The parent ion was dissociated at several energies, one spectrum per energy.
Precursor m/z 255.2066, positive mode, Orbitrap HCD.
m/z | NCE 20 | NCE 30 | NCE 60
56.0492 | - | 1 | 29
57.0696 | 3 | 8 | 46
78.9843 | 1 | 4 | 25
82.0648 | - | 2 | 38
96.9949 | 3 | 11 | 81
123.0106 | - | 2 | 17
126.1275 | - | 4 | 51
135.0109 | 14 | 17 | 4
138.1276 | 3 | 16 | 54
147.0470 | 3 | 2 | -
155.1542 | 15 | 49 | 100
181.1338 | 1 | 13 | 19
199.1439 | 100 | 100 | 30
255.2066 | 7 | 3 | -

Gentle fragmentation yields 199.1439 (C10H19N2O2+) as the main ion, while stronger fragmentation makes 155.1542 (C9H19N2+) the main ion.
{"adduct": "[M+H]+", "formula": "C14H26N2O2", "smiles": "CC(C)(C)OC(=O)N1CC(CC2CCNCC2)C1"}
